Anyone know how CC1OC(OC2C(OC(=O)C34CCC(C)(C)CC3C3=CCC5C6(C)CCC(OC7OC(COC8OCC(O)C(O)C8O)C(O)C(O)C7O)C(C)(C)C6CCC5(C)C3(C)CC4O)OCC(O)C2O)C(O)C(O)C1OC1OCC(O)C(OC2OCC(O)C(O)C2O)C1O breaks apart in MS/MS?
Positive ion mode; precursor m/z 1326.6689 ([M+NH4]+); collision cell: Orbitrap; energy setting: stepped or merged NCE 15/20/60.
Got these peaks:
[97.0282 45; 115.0386 27; 225.0758 35; 229.0716 25; 243.0861 32; 265.0913 30; 273.0965 22; 279.1078 100; 295.1031 25; 411.1501 27; 437.3401 29; 455.3520 47]
